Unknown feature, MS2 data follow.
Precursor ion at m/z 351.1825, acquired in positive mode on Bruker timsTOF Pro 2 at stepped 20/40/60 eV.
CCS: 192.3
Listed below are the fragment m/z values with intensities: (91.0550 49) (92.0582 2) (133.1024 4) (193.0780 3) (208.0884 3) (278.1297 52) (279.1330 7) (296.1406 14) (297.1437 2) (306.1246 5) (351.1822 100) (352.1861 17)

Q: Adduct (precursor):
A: [M+H]+
Q: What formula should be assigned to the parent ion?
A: C20H23N4O2+
Q: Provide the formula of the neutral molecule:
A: C20H22N4O2
Q: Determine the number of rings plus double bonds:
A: 12
Q: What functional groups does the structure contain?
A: amide; benzene ring; pyridine
Q: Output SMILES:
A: CCC(Cc1ccccc1)c1nc(-c2ccc(C(=O)N(C)C)nc2)no1
